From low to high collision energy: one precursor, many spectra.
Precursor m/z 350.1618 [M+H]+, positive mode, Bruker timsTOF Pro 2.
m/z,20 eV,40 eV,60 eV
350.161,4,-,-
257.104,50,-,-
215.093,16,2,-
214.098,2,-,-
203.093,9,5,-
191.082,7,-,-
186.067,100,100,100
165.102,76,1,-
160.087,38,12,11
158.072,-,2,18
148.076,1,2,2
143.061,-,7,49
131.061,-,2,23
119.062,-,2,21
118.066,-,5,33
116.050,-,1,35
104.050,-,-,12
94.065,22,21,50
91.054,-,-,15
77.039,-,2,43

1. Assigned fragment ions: 257.104 C13H13N4O2+; 215.093 C11H11N4O+; 186.067 C10H8N3O+; 165.102 C9H13N2O+; 160.087 C9H10N3+; 158.072 C9H8N3+; 143.061 C9H7N2+; 118.066 C8H8N+
2. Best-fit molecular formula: C19H19N5O2
3. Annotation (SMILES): O=C(CCNC(=O)Nc1ccn(-c2ccccc2)n1)Nc1ccccc1
